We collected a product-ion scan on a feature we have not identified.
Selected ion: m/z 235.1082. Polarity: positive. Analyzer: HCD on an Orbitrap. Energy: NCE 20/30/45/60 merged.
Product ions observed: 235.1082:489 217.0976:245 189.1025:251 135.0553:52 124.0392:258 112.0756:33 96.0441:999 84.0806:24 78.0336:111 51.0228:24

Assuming [M+H]+, what neutral mass results? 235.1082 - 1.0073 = 234.1009 Da.
Neutral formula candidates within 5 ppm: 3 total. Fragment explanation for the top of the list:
C12H14N2O3 +2.1 ppm, 100%
C9H15FN2O4 -2.8 ppm, 66%
C10H16F2N2S +3.0 ppm, 8%
Fragment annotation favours C12H14N2O3, with a +2.1 ppm error and RDBE of 7.
Breaking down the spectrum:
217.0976 C12H13N2O2+, loss of water (H2O)
189.1025 C11H13N2O+, loss of formic acid (or H2O + CO) (CH2O2)
124.0392 C6H6NO2+, loss of C6H9NO
96.0441 C5H6NO+, loss of C7H9NO2
78.0336 C5H4N+, loss of C7H11NO3
The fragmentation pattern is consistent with C1(C(=O)O)CCN(C(=O)c2ccccn2)CC1, formula C12H14N2O3.
Closely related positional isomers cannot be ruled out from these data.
